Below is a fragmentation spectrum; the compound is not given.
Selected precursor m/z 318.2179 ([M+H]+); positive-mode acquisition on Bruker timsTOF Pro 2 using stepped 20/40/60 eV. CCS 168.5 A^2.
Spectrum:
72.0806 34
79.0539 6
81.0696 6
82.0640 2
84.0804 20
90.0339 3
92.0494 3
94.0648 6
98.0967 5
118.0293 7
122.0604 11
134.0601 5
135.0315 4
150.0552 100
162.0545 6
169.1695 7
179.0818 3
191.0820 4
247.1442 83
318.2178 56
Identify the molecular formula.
C18H27N3O2
Tentative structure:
COc1cc(CC(=O)N2CCC(C)(N3CCCC3)CC2)ccn1
